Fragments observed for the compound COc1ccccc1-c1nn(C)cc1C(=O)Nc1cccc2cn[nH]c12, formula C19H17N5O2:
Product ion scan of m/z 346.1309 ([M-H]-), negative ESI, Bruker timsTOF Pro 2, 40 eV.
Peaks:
ion at 115.0286, 7; ion at 118.0320, 3; ion at 131.0482, 78; ion at 133.0408, 3; ion at 133.0505, 2; ion at 147.0707, 2; ion at 147.0790, 2; ion at 158.0352, 59; ion at 198.0669, 22; ion at 231.0678, 4; ion at 233.0809, 4; ion at 312.0895, 30; ion at 314.1061, 100; ion at 346.1338, 3
